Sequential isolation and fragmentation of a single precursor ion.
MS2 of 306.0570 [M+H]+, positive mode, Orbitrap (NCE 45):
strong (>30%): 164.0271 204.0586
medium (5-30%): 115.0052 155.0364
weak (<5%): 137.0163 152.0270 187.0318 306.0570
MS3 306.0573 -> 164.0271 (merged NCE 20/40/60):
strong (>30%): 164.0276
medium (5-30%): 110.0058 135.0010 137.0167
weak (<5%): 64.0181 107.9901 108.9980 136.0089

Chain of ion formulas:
C13H13ClN5S+ -(C6H7ClN2)-> C7H6N3S+
1. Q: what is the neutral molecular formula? C13H12ClN5S
2. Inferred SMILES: Clc1cnn(CC2CN(c3ncnc4ccsc34)C2)c1
